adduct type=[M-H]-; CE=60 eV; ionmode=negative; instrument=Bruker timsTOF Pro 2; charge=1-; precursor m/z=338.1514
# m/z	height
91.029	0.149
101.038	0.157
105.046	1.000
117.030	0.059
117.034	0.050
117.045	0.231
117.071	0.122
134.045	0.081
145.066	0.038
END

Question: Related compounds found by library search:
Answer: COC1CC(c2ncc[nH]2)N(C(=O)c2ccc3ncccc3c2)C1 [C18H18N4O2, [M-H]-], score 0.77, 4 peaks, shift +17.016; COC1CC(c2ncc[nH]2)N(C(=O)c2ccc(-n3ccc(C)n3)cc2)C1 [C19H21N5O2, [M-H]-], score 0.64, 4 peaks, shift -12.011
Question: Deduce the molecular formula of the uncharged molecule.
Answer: C19H21N3O3
Question: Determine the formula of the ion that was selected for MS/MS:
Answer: C19H20N3O3-
Question: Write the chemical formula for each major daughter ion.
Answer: 117.071 C9H9-, 117.045 C7H5N2-, 105.046 C6H5N2-, 101.038 C8H5-, 91.029 C5H3N2-
Question: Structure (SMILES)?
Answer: CCc1c(C(=O)N2CC(OC)CC2c2ncc[nH]2)oc2ccccc12
